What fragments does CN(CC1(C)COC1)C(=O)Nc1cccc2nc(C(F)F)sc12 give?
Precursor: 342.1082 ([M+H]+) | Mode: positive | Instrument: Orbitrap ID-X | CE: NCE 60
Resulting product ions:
mz	relative abundance	ion
227.0087	0.04	C9H5F2N2OS+
207.0018	0.05	C9H4FN2OS+
199.0136	0.03	C8H5F2N2S+
181.0228	0.08	C8H6FN2S+
98.0962	0.07	C6H12N+
88.0392	0.02
86.0959	0.03	C5H12N+
85.0646	0.03	C5H9O+
83.0726	0.03	C5H9N+
67.0542	0.02	C5H7+
56.0493	0.04	C3H6N+
55.0540	0.11	C4H7+
44.0494	1.00	C2H6N+
43.0178	0.04	C2H3O+
42.0337	0.08	C2H4N+
